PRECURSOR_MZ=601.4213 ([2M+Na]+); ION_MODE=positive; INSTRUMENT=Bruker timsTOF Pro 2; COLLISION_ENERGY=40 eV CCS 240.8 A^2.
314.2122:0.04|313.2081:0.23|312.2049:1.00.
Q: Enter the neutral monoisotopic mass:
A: 289.2154
Q: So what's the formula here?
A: C17H27N3O
Q: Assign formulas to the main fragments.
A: 312.2049 C17H27N3NaO+
